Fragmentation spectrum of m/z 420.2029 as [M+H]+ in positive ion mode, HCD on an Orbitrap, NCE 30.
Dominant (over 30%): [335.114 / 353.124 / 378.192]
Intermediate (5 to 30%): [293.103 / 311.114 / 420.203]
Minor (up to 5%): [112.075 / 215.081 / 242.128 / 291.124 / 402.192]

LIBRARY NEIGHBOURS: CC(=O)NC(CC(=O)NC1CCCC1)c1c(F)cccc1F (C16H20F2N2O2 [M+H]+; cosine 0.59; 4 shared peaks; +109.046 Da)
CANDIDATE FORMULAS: C19H30FNO8 (+0.2 ppm), C23H25N5O3 (-0.3 ppm), C23H33NO2S2 (+0.8 ppm), C18H34ClF3NO2P (-2.8 ppm); 54 CHNOPSFCl formulas within 5 ppm
FORMULA: C23H25N5O3
RDBE: 14
SMILES: CC(=O)Nc1ccc(NC(=O)Cn2nc(C(=O)N3CCCCC3)c3ccccc32)cc1
NAME: N-(4-ACETAMIDOPHENYL)-2-[3-(PIPERIDINE-1-CARBONYL)-1H-INDAZOL-1-YL]ACETAMIDE
